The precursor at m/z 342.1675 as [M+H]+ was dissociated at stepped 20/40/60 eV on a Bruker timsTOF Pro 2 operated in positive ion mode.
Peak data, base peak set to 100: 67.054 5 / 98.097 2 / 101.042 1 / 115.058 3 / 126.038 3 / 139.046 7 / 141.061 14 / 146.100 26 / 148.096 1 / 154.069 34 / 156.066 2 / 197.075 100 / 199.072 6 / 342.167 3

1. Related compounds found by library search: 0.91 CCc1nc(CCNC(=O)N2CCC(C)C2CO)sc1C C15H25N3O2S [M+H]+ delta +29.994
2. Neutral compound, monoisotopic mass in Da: 341.1596
3. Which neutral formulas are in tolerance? C16H27N3OS2 (+2.0 ppm), C15H24ClN5O2 (-4.8 ppm), C20H23NO4 (-7.3 ppm); 42 CHNOPSFCl formulas within 10 ppm
4. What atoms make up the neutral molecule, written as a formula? C16H27N3OS2
5. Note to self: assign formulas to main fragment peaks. 197.075 C9H13N2OS+, 154.069 C8H12NS+, 146.100 C7H16NS+, 141.061 C7H11NS+, 139.046 C7H9NS+
6. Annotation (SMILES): CCc1nc(CCNC(=O)N(C)C2CCC(SC)C2)sc1C
